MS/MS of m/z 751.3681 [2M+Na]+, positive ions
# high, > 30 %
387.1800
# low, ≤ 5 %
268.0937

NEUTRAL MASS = 364.1899
FORMULA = C21H24N4O2
RDBE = 12
INSTRUMENT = Bruker timsTOF Pro 2
COLLISION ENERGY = 20/40/60 eV combined
CCS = 275.3
